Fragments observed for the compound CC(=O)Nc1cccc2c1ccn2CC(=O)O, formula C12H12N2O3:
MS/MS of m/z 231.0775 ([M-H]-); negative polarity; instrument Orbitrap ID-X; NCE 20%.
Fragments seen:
High [over 30%]: 187.087
Mid [5 to 30%]: 185.071, 145.076, 231.077, 143.061, 58.029, 173.071
